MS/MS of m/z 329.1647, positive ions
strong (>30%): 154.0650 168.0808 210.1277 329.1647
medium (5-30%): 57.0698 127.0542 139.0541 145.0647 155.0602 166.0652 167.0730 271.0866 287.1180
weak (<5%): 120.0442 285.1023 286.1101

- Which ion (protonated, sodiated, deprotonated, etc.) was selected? [M+H]+
- Candidate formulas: C22H20N2O (-0.4 ppm), C14H22ClFN6 (-1.3 ppm), C14H24N4O3S (+1.6 ppm), C9H25ClN8OS (+4.2 ppm); 22 CHNOPSFCl formulas within 5 ppm
- Chemical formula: C22H20N2O
- Annotate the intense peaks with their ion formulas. 287.1180 C19H15N2O+, 271.0866 C18H11N2O+, 155.0602 C10H7N2+
- Key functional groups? benzene ring, pyrimidine
- Compound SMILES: CC(C)Cc1nc2ccccc2c(=O)n1-c1cccc2ccccc12
- Common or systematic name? 2-isobutyl-3-(1-naphthyl)quinazolin-4(3H)-one
- MS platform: Orbitrap ID-X, MSn scans merged into one pseudo-MS2
- Energy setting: NCE 20/40/60 merged
